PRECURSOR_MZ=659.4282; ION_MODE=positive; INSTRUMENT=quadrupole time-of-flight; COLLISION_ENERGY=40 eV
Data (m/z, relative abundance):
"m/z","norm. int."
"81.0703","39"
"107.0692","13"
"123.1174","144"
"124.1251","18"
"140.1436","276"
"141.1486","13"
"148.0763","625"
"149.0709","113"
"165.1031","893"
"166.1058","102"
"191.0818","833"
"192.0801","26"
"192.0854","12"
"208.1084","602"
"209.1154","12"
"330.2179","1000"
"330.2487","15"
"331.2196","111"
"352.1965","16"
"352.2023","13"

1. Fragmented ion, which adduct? [2M+H]+
2. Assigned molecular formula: C19H27N3O2
3. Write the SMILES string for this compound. CC(=O)Nc1cccc(CNC(=O)NC(C)C2CC3CCC2C3)c1
